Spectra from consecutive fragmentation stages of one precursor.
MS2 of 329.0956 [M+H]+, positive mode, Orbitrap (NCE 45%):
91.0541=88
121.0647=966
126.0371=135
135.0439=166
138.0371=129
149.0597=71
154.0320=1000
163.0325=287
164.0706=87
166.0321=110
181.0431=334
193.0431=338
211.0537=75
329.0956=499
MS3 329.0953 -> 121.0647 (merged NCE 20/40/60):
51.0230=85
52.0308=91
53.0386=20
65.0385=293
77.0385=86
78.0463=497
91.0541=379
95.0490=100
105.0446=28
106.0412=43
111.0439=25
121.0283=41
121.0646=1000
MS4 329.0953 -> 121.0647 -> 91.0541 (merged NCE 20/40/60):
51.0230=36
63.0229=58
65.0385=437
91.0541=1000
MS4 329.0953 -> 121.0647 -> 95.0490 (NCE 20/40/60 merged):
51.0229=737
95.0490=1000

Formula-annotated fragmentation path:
C17H17N2O3S+ -(C9H8N2O2S)-> C8H9O+ -(CH2O)-> C7H7+
C17H17N2O3S+ -(C9H8N2O2S)-> C8H9O+ -(C2H2)-> C6H7O+
MolecularFormula: C17H16N2O3S. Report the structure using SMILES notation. COc1cccc(C(=O)Cn2cnc3sc(C)c(C)c3c2=O)c1.
